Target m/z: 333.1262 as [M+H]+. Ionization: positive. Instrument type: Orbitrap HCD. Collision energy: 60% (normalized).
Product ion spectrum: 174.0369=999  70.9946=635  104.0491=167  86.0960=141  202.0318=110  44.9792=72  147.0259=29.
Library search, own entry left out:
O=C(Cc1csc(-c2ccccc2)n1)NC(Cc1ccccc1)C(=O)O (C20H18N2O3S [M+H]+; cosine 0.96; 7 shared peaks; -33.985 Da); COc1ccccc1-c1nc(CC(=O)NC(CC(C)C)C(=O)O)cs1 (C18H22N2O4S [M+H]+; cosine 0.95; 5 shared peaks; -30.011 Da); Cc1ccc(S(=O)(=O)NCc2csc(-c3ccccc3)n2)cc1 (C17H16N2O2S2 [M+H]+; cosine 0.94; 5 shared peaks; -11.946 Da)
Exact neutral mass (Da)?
332.1195
What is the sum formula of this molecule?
C17H20N2O3S
What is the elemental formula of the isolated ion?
C17H21N2O3S+
Functional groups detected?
carboxylic acid; amide; benzene ring; thiazole
Predicted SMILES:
CC(C)CC(NC(=O)Cc1csc(-c2ccccc2)n1)C(=O)O
